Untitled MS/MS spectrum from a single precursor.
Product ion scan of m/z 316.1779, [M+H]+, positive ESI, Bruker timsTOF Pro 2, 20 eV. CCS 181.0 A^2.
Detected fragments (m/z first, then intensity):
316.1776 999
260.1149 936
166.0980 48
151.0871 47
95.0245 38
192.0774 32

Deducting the [M+H]+ adduct from the precursor gives 316.1779 - 1.0073 = 315.1706 Da.
Formula: C16H21N5O2, +3.5 ppm, RDBE 9 (one of 23 candidates at 10 ppm).
Annotated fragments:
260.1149 C12H14N5O2+, loss of butene (C4H8)
192.0774 C9H10N3O2+, loss of C7H12N2
166.0980 C8H12N3O+, loss of C8H10N2O
151.0871 C8H11N2O+, loss of C8H11N3O
95.0245 C4H3N2O+, loss of C12H19N3O
Proposed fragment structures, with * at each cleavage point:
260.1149 *n1cc(C(=O)N2CCc3c(ncn(C)c3=O)C2)cn1
192.0774 *C(=O)N1CCc2c(ncn(C)c2=O)C1
166.0980 *N1CCc2c(ncn(C)c2=O)C1
151.0871 *C(=O)c1cnn(C(C)(C)C)c1
Here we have 7-(1-tert-butyl-1H-pyrazole-4-carbonyl)-3-methyl-3H,4H,5H,6H,7H,8H-pyrido[3,4-d]pyrimidin-4-one, C16H21N5O2, whose SMILES is Cn1cnc2c(c1=O)CCN(C(=O)c1cnn(C(C)(C)C)c1)C2.
